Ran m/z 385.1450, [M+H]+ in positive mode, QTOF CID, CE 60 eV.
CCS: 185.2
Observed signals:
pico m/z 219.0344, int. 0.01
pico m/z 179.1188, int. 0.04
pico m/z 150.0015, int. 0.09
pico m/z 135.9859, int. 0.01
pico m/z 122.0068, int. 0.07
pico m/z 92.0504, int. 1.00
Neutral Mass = 384.1368
Fragments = 179.1188 C10H15N2O+, 92.0504 C6H6N+
Formula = C18H20N6O2S
Groups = methoxy; tertiary amine; pyridine; thiophene; pyrimidine
Smiles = COCCN(Cc1cccnc1)Cc1nnc2n(C)c(=O)c3sccc3n12
